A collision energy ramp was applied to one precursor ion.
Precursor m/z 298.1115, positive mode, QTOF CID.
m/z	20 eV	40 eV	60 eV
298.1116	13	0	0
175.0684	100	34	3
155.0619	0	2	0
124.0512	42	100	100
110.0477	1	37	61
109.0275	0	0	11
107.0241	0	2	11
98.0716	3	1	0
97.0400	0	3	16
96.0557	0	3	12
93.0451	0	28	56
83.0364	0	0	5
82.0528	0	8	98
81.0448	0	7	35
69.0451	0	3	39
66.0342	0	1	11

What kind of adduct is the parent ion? [M+H]+. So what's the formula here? C12H13F2N5O2. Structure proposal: Cn1cc(NC(=O)Nc2cccc(OCC(F)F)n2)cn1.
